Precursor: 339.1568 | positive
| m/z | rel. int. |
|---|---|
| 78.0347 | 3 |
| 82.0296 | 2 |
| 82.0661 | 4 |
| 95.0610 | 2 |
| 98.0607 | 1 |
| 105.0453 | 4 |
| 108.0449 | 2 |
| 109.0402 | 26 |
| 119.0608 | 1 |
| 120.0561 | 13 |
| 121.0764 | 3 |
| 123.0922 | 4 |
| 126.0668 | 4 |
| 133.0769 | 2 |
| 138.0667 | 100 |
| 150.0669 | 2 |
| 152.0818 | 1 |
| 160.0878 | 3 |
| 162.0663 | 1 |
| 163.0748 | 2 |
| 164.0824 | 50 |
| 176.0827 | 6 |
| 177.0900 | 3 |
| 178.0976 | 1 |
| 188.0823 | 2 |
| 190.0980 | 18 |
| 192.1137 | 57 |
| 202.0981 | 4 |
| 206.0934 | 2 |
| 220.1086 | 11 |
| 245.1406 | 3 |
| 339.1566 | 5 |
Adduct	[M+H]+
Formula	C17H18N6O2
Smiles	COc1ccnc(N2CCC(c3nc(-c4ccccn4)no3)CC2)n1
Instrument	Bruker timsTOF Pro 2
Collision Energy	40 eV
Ccs	172.8
